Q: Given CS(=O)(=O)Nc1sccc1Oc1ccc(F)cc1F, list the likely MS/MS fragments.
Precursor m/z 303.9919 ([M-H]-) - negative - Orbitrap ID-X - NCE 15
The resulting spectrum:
63.9617	5
78.9851	27
204.9985	3
206.0065	100
220.0216	5
283.9846	5	C11H7FNO3S2-
303.9898	30
